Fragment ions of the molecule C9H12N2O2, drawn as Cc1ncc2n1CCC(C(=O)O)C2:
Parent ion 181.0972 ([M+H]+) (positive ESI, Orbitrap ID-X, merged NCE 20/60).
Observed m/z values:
     mass   int [%]       ion
-----------------------------
 181.0971       100 C9H13N2O2+
 135.0915         8  C8H11N2+
  96.0679         2   C5H8N2+
  95.0601        17   C5H7N2+
  95.0489         2
  94.0649        19    C6H8N+
  68.0492         2
  67.0539         8     C5H7+
  54.0336         2
